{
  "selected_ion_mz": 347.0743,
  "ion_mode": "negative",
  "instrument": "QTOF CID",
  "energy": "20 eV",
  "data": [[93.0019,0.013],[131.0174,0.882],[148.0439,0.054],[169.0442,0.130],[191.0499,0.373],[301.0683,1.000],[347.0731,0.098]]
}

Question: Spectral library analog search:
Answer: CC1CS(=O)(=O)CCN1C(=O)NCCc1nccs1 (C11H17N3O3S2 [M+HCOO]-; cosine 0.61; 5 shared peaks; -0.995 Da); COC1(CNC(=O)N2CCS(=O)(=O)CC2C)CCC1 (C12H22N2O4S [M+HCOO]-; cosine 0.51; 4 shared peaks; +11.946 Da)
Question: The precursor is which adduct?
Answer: [M+HCOO]-
Question: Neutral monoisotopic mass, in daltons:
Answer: 302.0759
Question: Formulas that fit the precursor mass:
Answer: C12H18N2O3S2 (+0.7 ppm), C11H20ClFO4S (+2.0 ppm), C13H19O4PS (+6.4 ppm), C11H17ClF2O5 (+9.4 ppm); 62 CHNOPSFCl formulas within 10 ppm
Question: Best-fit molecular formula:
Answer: C12H18N2O3S2
Question: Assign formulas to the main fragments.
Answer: 301.0683 C12H17N2O3S2-; 191.0499 C6H11N2O3S-; 131.0174 C5H7O2S-
Question: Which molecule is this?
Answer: 1-(1,1-dioxo-1lambda6-thian-3-yl)-3-[2-(thiophen-2-yl)ethyl]urea
Question: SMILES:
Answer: O=C(NCCc1cccs1)NC1CCCS(=O)(=O)C1
